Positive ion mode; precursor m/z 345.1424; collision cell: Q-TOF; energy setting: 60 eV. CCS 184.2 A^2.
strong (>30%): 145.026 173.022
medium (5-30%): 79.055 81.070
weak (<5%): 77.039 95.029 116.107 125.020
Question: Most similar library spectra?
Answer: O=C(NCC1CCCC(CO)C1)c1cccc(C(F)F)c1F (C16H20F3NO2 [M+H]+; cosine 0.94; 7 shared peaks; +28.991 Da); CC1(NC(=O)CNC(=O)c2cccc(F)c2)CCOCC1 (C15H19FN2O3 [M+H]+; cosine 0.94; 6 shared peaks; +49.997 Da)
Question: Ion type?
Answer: [M+H]+
Question: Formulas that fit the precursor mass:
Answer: C12H25ClN2O7 (+0.3 ppm), C16H19F3N2O3 (+1.0 ppm), C8H22Cl2N10O (-1.1 ppm), C14H24N4O2S2 (+3.1 ppm), C11H22F2N4O4S (+6.2 ppm); 70 CHNOPSFCl formulas within 10 ppm
Question: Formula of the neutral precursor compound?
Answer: C16H19F3N2O3
Question: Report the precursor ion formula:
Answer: C16H20F3N2O3+
Question: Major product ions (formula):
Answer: 173.022 C8H4F3O+; 145.026 C7H4F3+; 81.070 C6H9+; 79.055 C6H7+
Question: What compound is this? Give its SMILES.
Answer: O=C(CNC(=O)c1ccc(C(F)(F)F)cc1)NCCC1CCCO1
